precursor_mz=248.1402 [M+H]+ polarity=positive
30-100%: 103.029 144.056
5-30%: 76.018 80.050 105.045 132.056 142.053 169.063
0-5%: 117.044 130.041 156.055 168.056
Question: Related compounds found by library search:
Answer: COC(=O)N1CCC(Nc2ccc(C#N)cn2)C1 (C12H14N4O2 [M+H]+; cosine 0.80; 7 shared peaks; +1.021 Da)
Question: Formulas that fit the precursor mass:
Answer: C11H22NO3P (-3.3 ppm), C13H17N3O2 (+3.4 ppm), C12H22ClNO2 (-4.0 ppm), C8H18ClN7 (+6.9 ppm), C8H17F4N3O (+8.7 ppm); 6 CHNOPSFCl formulas within 10 ppm
Question: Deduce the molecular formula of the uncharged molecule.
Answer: C13H17N3O2
Question: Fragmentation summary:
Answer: 144.056 C8H6N3+, 103.029 C6H3N2+, 76.018 C5H2N+
Question: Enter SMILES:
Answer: c1cc(C#N)cc(N2CC(OC)CC2COC)n1
Question: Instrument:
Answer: Bruker timsTOF Pro 2
Question: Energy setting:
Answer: 60 eV
Question: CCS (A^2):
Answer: 156.5
